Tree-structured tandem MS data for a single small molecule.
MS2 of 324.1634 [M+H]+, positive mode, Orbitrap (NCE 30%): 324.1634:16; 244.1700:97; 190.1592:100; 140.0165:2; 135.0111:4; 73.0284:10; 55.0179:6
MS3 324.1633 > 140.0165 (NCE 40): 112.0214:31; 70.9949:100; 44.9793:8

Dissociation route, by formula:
C17H26NO3S+ -(C11H20O2)-> C6H6NOS+
Formula: C17H25NO3S
Smiles: CS(=O)(=O)CCC(=O)N1CCC(CCc2ccccc2)CC1
